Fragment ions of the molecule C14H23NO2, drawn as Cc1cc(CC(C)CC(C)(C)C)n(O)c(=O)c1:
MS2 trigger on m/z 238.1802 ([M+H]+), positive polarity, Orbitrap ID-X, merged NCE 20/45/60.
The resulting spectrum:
HIGH (over 30%): 238.180 [C14H24NO2+]
MID (5 to 30%): 53.038 [C4H5+] 57.070 [C4H9+] 94.065 [C6H8N+] 123.068 [C7H9NO+] 139.063 [C7H9NO2+] 140.070 [C7H10NO2+]
LOW (up to 5%): 55.054 [C4H7+] 67.054 95.049 150.091 [C9H12NO+] 164.107 [C10H14NO+]
